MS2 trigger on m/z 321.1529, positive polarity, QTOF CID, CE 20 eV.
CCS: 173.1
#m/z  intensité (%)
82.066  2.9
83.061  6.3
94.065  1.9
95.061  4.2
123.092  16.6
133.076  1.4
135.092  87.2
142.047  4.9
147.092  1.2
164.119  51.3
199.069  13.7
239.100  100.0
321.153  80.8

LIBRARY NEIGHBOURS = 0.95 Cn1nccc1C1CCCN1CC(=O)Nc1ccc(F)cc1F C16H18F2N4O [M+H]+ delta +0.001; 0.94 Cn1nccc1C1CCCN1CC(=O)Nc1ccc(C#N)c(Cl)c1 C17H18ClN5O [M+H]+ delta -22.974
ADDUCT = [M+H]+
NEUTRAL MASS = 320.1449
FORMULA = C16H18F2N4O
PRECURSOR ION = C16H19F2N4O+
FRAGMENTS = 239.100 C12H13F2N2O+, 199.069 C9H9F2N2O+, 142.047 C7H6F2N+, 135.092 C8H11N2+, 83.061 C4H7N2+
SMILES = Cn1nccc1C1CCCN1CC(=O)Nc1ccc(F)c(F)c1
NAME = N-(3,4-difluorophenyl)-2-[2-(1-methyl-1H-pyrazol-5-yl)pyrrolidin-1-yl]acetamide
